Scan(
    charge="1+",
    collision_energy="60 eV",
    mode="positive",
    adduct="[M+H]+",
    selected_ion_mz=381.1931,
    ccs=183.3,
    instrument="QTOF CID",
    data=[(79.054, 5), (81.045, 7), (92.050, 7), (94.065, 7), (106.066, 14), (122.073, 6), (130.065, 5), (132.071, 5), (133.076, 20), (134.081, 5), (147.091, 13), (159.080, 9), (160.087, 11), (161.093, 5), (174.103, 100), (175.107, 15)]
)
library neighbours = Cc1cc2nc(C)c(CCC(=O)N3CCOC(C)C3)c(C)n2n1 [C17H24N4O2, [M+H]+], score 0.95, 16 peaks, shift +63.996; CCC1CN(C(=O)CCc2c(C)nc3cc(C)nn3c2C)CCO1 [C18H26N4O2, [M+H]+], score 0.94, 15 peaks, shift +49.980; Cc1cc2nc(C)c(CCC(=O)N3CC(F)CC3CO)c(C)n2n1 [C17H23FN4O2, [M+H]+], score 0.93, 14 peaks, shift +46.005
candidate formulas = C18H25FN4O4 (-0.4 ppm), C21H24N4O3 (+2.6 ppm), C12H27F3N4O6 (-6.4 ppm); 66 CHNOPSFCl formulas within 10 ppm
formula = C21H24N4O3
fragments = 174.103 C10H12N3+; 160.087 C9H10N3+; 106.066 C7H8N+
smiles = COC(=O)c1cccc(NC(=O)CCc2c(C)nc3cc(C)nn3c2C)c1C
